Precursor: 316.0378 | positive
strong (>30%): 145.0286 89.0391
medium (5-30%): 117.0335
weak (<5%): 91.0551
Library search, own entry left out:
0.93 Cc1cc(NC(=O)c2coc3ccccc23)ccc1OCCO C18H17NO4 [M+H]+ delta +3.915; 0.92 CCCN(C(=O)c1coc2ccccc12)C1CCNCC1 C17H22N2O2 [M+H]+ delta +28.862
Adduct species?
[M+H]+
Molecular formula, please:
C16H10ClNO4
What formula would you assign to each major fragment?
145.0286 C9H5O2+; 117.0335 C8H5O+; 91.0551 C7H7+; 89.0391 C7H5+
Which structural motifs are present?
carboxylic acid; amide; benzene ring; furan; aryl chloride
Proposed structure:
O=C(O)c1ccc(NC(=O)c2coc3ccccc23)cc1Cl
Annotated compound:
4-(1-benzofuran-3-amido)-2-chlorobenzoic acid
MS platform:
Bruker timsTOF Pro 2
Energy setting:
60 eV
Collision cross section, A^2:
174.2
